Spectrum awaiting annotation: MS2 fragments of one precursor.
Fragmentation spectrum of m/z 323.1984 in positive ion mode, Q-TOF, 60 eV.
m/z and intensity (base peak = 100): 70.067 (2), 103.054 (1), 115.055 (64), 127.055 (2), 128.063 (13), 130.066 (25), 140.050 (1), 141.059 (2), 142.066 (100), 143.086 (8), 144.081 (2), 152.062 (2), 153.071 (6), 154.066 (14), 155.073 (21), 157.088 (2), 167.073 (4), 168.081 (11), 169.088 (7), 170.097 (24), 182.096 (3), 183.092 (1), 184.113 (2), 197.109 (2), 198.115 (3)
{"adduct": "[M+H]+", "formula": "C18H22N6", "smiles": "c1ccc2c(C3CCN(Cc4nnnn4C4CC4)CC3)c[nH]c2c1"}
